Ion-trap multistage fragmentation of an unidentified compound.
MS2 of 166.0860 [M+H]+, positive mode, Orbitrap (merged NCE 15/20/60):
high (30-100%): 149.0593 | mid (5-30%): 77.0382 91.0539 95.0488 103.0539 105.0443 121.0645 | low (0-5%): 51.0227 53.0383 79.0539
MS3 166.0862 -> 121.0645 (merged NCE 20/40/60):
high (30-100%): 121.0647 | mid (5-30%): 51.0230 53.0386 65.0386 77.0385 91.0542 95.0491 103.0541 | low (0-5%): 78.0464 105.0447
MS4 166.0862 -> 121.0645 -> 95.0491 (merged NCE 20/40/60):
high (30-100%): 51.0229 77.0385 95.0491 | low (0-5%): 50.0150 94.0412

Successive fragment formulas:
C9H12NO2+ -(CH3NO)-> C8H9O+ -(C2H2)-> C6H7O+
FORMULA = C9H11NO2
SMILES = Cc1ccc(C(=O)O)cc1CN
NAME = 3-(aminomethyl)-4-methylbenzoic acid
